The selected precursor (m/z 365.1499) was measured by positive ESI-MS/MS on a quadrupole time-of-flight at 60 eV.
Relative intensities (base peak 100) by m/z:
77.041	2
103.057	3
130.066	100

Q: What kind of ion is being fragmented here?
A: [M+H]+
Q: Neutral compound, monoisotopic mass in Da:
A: 364.1423
Q: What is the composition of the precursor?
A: C21H21N2O4+
Q: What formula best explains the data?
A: C21H20N2O4
Q: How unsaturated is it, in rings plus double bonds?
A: 13
Q: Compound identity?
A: 2-[2-(2-acetyl-1,2-dihydroisoquinolin-1-yl)acetamido]-2-phenylacetic acid
Q: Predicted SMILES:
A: CC(=O)N1C=Cc2ccccc2C1CC(=O)NC(C(=O)O)c1ccccc1
